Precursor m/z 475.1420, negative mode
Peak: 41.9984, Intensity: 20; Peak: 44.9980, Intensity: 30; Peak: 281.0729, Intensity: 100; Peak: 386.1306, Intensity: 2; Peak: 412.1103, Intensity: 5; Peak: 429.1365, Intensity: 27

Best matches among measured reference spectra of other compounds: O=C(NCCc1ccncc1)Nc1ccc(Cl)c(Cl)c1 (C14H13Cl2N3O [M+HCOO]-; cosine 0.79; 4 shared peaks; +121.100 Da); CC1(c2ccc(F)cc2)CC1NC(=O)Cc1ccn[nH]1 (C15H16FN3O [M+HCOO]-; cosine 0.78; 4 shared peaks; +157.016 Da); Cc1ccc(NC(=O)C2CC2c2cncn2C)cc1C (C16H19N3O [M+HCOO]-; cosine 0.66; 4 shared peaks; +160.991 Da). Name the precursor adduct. [M+HCOO]-. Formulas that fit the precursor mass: C20H24F2O8 (-0.3 ppm), C24H19FN4O3 (-0.7 ppm), C18H27ClN4O4S (-0.8 ppm), C17H24F2N6OS2 (+3.9 ppm); 108 CHNOPSFCl formulas within 5 ppm. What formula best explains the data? C24H19FN4O3. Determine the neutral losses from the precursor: CH2O2 (formic acid from the adduct) to 429.1365. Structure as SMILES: NC(=O)Nc1ccc(CNC(=O)c2ccccc2-c2ncc(-c3ccc(F)cc3)o2)cc1. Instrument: Orbitrap ID-X. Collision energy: 20% (normalized).
